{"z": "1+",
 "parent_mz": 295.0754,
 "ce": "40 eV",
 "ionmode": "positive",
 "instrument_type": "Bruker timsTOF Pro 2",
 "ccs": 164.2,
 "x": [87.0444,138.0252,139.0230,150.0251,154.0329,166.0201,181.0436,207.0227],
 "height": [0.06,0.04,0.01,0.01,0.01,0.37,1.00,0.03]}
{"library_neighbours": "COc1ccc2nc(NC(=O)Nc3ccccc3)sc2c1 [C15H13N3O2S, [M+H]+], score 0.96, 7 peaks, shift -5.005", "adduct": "[M+H]+", "candidate_formulas": "C13H14N2O4S (+2.4 ppm), C12H16ClFO5 (+3.7 ppm), C14H7FN6O (+5.4 ppm); 57 CHNOPSFCl formulas within 10 ppm", "formula": "C13H14N2O4S", "groups": "carboxylic acid, amide, methoxy, benzene ring, thiazole", "smiles": "COc1ccc2nc(NC(=O)CCCC(=O)O)sc2c1"}
